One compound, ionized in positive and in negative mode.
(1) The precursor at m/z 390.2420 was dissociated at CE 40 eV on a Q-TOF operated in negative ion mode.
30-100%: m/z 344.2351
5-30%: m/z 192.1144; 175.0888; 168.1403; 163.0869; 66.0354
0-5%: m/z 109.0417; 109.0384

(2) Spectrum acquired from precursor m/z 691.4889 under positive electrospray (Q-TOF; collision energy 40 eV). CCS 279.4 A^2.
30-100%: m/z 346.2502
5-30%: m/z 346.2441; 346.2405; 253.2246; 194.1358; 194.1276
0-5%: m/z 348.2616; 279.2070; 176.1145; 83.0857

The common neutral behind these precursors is 345.2438 from 390.2420 as [M+HCOO]-; 345.2408 from 691.4889 as [2M+H]+.
Formula: C20H31N3O2
Fragments: from the [M+HCOO]- precursor, 344.2351 C20H30N3O2-, 192.1144 C10H14N3O-, 175.0888 C10H11N2O-, 168.1403 C10H18NO-, 163.0869 C9H11N2O-
Smiles: C1CC(C(=O)N2CCC(NC(=O)c3ccc[nH]3)CC2)CCC1C(C)C
